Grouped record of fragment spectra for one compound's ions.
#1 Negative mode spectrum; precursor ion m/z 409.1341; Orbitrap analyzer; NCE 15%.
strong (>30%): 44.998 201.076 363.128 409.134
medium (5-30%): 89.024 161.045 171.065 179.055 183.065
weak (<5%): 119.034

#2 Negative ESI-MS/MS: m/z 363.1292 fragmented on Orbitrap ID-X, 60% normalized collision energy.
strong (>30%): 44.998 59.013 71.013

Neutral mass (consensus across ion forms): 364.1359 from 409.1341 as [M+HCOO]-, 364.1365 from 363.1292 as [M-H]-
Formula	C15H24O10
Fragments	from the [M-H]- precursor, 59.013 C2H3O2-, 44.998 CHO2-
Class	Organic oxygen compounds > Organooxygen compounds
Name	Dihydrocatalpol
Smiles	OCC1OC(OC2OCCC3C(O)C4OC4(CO)C23)C(O)C(O)C1O
